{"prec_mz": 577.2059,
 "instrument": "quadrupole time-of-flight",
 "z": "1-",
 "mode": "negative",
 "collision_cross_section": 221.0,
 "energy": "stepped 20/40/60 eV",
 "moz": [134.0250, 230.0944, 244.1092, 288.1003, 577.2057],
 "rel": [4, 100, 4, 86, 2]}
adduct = [2M-H]-
formula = C14H15N3O4
smiles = Cc1cc(C(=O)Nc2cccc(OCC(=O)O)c2)n(C)n1
